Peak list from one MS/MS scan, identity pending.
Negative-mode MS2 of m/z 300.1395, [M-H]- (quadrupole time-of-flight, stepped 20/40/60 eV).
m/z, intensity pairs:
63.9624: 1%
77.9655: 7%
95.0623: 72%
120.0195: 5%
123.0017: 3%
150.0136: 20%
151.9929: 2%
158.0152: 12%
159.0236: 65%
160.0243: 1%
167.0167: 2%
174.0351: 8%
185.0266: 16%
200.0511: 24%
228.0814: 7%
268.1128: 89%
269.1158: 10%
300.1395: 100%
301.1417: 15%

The [M-H]- assignment implies a neutral mass of 300.1395 + 1.0073 = 301.1468 Da.
Filtering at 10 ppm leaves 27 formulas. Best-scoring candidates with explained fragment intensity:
C11H17F2N7O +1.7 ppm, 77%
C13H23N3O3S +2.5 ppm, 90%
C11H25FNO5P +4.4 ppm, 78%
C10H21F2N3O5 +6.1 ppm, 77%
C13H23N3O3S accounts for m/z 77.9655 as NO2S-, something the runner-up C11H25FNO5P cannot do.
Record: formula C13H23N3O3S; mass accuracy +2.5 ppm; RDBE 4; chosen by fragment support.
Consistent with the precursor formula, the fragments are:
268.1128 C12H18N3O2S-, loss of methanol (CH4O)
200.0511 C7H10N3O2S-, loss of C6H12O
159.0236 C5H7N2O2S-, loss of C8H15NO
158.0152 C5H6N2O2S-, loss of C8H16NO
95.0623 C5H7N2-, loss of C8H15NO3S
Assign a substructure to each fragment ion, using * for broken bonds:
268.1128 *C1(C)CC(NS(=O)(=O)c2cnn(CC)c2)C1(C)C
200.0511 *CC(*)NS(=O)(=O)c1cnn(CC)c1
159.0236 *S(=O)(=O)c1cnn(CC)c1
158.0152 *S(=O)(=O)c1cnn(CC)c1
Identified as CCn1cc(S(=O)(=O)NC2CC(C)(OC)C2(C)C)cn1 (molecular formula C13H23N3O3S).
